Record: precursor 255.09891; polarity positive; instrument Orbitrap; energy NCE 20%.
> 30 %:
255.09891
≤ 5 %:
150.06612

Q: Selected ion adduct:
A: [M+H]+
Q: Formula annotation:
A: C12H10N6O
Q: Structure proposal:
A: Cc1nc2ccc(NC(=O)c3cncnc3)cn2n1
Q: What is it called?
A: N-{2-methyl-[1,2,4]triazolo[1,5-a]pyridin-6-yl}pyrimidine-5-carboxamide
